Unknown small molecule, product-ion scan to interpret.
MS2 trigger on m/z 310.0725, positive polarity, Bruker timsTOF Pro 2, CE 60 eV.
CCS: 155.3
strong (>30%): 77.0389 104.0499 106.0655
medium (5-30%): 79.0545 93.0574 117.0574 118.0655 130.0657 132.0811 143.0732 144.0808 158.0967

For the [M+H]+ case the neutral comes to 310.0725 - 1.0073 = 309.0652 Da.
60 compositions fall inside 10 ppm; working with C12H14F3NO3S (+1.9 ppm; RDBE 5).
Key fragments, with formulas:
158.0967 C11H12N+, loss of CH3F3O3S
130.0657 C9H8N+, loss of C3H7F3O3S
118.0655 C8H8N+, loss of C4H7F3O3S
106.0655 C7H8N+, loss of C5H7F3O3S
104.0499 C7H6N+, loss of C5H9F3O3S
93.0574 C6H7N+, loss of C6H8F3O3S
77.0389 C6H5+, loss of C6H10F3NO3S; phenyl
Portions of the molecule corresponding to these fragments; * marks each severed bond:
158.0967 *c1ccccc1N1CCC(*)CC1
77.0389 *c1ccccc1*
Record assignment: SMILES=O=S(=O)(c1ccccc1N1CCC(O)CC1)C(F)(F)F; formula=C12H14F3NO3S
